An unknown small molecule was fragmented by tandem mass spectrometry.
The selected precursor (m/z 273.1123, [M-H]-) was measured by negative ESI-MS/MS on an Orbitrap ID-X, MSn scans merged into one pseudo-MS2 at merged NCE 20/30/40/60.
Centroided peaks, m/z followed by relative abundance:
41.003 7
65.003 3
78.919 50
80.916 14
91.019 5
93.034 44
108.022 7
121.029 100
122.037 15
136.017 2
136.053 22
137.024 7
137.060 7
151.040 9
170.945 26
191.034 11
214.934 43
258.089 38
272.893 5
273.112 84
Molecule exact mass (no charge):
274.1205
Assign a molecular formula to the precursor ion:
C16H17O4-
Assign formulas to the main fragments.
258.089 C15H14O4-, 121.029 C7H5O2-, 93.034 C6H5O-
Give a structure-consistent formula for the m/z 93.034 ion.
C6H5O-
So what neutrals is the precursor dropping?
CH3 (a methyl radical) to 258.089
Which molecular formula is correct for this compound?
C16H18O4
Count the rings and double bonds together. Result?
8
Structural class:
Phenylpropanoids and polyketides / Stilbenes
Natural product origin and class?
Shikimates and Phenylpropanoids / Stilbenoids
Detected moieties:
phenol; methoxy; benzene ring
Translate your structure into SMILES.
c1(O)cc(CCc2cc(O)cc(OC)c2)ccc1OC
Record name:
Gigantol
Organism(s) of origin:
Dendrobium nobile, Cannabis sativa, Dendrobium officinale, Dendrobium moniliforme and 23 more
